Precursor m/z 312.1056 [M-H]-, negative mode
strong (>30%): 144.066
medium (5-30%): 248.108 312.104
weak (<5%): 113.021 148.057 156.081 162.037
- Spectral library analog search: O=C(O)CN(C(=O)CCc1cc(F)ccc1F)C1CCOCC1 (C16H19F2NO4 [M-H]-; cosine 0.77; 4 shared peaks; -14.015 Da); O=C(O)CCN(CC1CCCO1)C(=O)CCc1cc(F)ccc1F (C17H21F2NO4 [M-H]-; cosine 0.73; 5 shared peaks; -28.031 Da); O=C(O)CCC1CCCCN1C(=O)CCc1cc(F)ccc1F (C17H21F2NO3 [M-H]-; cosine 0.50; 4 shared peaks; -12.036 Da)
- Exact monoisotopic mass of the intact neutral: 313.1126
- Proposed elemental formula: C15H17F2NO4
- MS2 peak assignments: 248.108 C14H15FNO2-, 144.066 C6H10NO3-
- Canonical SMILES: O=C(O)CC1COCCN1C(=O)CCc1cccc(F)c1F
- Name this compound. 2-{4-[3-(2,3-difluorophenyl)propanoyl]morpholin-3-yl}acetic acid
- Instrument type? Bruker timsTOF Pro 2
- Energy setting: stepped 20/40/60 eV
- Collision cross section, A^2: 252.6
